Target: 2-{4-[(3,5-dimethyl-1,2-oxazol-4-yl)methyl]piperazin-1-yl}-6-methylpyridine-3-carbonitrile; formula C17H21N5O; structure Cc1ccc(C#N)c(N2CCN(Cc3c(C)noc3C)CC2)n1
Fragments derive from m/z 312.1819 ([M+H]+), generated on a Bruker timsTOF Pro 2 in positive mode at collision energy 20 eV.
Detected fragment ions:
m/z	I(rel)	label
68.0509	0.02	C4H6N+
110.0607	1.00	C6H8NO+
160.0879	0.07	C9H10N3+
201.1143	0.17	C11H13N4+
203.1299	0.46	C11H15N4+
312.1826	0.16	C17H22N5O+
